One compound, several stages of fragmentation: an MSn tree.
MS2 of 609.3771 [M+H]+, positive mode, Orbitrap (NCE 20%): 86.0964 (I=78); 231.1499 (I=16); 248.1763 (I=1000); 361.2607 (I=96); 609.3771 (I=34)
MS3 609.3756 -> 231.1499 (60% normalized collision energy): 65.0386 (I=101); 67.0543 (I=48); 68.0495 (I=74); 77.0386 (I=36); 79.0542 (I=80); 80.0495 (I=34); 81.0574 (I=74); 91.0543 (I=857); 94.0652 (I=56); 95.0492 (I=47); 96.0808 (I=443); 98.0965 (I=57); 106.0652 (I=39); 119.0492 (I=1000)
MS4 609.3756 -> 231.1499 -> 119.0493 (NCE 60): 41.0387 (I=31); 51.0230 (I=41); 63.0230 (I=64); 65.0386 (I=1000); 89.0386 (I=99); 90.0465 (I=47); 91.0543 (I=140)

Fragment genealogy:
C33H49N6O5+ -(C19H30N4O4)-> C14H19N2O+ -(C6H12N2)-> C8H7O+
FORMULA: C33H48N6O5
SMILES: CCC(C)C(NC(=O)C(CC1CCCCC1)NC(=O)c1ccno1)C(=O)NCc1cccc(C(=O)N2CCC(CN)CC2)c1
